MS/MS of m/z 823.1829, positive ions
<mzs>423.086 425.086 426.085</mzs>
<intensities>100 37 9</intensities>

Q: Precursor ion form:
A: [2M+Na]+
Q: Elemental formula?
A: C19H17ClF4N2O
Q: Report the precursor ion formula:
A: C38H34Cl2F8N4NaO2+
Q: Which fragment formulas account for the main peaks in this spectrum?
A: 423.086 C19H17ClF4N2NaO+
Q: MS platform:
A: Bruker timsTOF Pro 2
Q: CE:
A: 40 eV
Q: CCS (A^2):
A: 258.3
